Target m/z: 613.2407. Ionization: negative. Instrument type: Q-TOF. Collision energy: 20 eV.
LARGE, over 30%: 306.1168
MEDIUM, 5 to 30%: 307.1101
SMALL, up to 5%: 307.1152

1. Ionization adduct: [2M-H]-
2. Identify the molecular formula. C16H21NO3S
3. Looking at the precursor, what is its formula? C32H41N2O6S2-
4. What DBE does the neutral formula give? 7
